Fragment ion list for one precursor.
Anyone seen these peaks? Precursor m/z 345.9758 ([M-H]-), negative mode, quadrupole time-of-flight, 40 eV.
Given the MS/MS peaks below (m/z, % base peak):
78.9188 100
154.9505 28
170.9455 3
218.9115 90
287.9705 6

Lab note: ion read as [M-H]-, so M = 345.9758 + 1.0073 = 346.9831 Da.
Elemental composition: C12H14BrNO4S, +1.1 ppm, RDBE 6.
Annotated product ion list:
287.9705 C10H11BrNO2S-, loss of C2H2O2
218.9115 C6H4BrO2S-, loss of C6H9NO2
154.9505 C6H4Br-, loss of C6H9NO4S
78.9188 Br-, loss of C12H13NO4S; bromide
Which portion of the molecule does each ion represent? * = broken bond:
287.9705 *N(CC1CC1)S(=O)(=O)c1cccc(Br)c1
218.9115 *S(=O)(=O)c1cccc(Br)c1
154.9505 *c1cccc(Br)c1
Formula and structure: C12H14BrNO4S; O=C(O)CN(CC1CC1)S(=O)(=O)c1cccc(Br)c1
